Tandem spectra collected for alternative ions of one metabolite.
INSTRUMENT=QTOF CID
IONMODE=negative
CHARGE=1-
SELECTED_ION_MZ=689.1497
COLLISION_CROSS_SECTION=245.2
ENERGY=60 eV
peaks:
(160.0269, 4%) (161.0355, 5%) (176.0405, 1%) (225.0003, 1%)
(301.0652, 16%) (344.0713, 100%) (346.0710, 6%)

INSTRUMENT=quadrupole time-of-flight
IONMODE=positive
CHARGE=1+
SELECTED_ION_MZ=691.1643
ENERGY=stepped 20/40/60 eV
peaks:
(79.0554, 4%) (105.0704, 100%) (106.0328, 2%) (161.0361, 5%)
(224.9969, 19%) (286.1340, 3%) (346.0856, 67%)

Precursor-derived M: 345.0785 from 689.1497 as [2M-H]-; 345.0785 from 691.1643 as [2M+H]+.
What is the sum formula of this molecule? C16H15N3O4S
Which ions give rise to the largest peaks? from the [2M+H]+ precursor, 346.0856 C16H16N3O4S+, 224.9969 C8H5N2O4S+, 161.0361 C8H5N2O2+, 105.0704 C8H9+, 79.0554 C6H7+
Molecular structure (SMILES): Cc1cccc(CNS(=O)(=O)c2ccc3[nH]c(=O)[nH]c(=O)c3c2)c1
Any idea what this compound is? N-[(3-methylphenyl)methyl]-2,4-dioxo-1,2,3,4-tetrahydroquinazoline-6-sulfonamide
